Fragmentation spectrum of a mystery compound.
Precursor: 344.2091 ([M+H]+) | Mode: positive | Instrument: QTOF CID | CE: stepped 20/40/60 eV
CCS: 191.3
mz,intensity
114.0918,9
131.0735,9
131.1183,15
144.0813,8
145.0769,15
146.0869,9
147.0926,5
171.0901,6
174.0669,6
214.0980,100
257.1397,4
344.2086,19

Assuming [M+H]+, what neutral mass results? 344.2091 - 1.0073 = 343.2018 Da.
For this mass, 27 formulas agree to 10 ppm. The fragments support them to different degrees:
C10H27ClFN9O +2.1 ppm, 74%
C9H27FN9O2P +2.6 ppm, 87%
C18H25N5O2 +2.9 ppm, 92%
Given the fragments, C18H25N5O2 is the most plausible formula (+2.9 ppm; RDBE 9).
Fragment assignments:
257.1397 C14H17N4O+, loss of morpholine (C4H9NO)
214.0980 C12H12N3O+, loss of C6H14N2O
131.1183 C6H15N2O+, loss of C12H11N3O
114.0918 C6H12NO+, loss of C12H14N4O
Candidate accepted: c1c(NC(=O)NCCN2CCOCC2)nn(-c2ccc(C)cc2)c1C, C18H25N5O2.
